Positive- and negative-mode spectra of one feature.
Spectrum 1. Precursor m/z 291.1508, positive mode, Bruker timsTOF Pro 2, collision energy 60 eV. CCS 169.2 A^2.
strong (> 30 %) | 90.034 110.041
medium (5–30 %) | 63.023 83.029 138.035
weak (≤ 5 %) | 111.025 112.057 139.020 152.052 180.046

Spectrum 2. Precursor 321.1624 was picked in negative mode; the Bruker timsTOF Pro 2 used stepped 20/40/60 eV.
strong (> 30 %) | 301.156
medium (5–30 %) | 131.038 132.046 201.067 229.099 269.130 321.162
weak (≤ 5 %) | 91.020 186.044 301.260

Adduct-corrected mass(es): 322.1697 from 291.1508 as [M+H-CH3OH]+, 322.1697 from 321.1624 as [M-H]-.
Determine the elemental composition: C17H23FN2O3
Fragmentation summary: from the [M+H-CH3OH]+ precursor, 180.046 C9H7FNO2+; 138.035 C7H5FNO+; 110.041 C6H5FN+; 90.034 C6H4N+
What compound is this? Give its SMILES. c1cc(C(=O)NC2CC(C)(OC)C2(C)C)cc(NC(C)=O)c1F
Proposed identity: 3-acetamido-4-fluoro-N-(3-methoxy-2,2,3-trimethylcyclobutyl)benzamide
